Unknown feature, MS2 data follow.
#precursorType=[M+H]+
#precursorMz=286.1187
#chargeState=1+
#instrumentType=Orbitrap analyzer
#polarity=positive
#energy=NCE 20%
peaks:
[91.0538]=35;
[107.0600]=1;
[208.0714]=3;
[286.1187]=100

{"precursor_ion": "C15H16N3O3+", "fragments": "91.0538 C7H7+", "diagnostic_ions": "91.0538 = benzyl/tropylium", "formula": "C15H15N3O3", "groups": "carboxylic acid; amide; benzene ring", "smiles": "O=C(O)CCN(Cc1ccccc1)C(=O)c1ccnnc1", "name": "3-[N-benzyl-1-(pyridazin-4-yl)formamido]propanoic acid"}
